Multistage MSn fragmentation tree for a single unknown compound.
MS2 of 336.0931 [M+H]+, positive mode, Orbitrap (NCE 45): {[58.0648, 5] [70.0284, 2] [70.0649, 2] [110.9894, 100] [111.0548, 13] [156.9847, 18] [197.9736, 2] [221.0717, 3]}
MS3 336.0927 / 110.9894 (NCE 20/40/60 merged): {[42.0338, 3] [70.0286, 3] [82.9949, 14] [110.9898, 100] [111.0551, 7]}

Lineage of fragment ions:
C16H19ClN3OS+, minus C11H16ClN3 gives C5H3OS+
Formula: C16H18ClN3OS
Smiles: CN1CCN(c2c(Cl)cccc2NC(=O)c2cccs2)CC1
